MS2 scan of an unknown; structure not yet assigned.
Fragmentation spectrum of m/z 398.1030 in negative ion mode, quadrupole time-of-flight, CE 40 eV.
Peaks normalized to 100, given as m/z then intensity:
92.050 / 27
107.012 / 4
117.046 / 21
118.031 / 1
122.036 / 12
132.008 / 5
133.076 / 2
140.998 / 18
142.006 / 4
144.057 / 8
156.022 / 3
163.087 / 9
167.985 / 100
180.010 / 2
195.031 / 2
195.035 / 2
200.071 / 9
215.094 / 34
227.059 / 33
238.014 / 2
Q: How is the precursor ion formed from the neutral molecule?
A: [M-H]-
Q: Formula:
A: C19H18ClN5O3
Q: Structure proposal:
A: c1ccc(-n2ncc(C(=O)N(C)CC(=O)Nc3cc(Cl)ccc3OC)n2)cc1
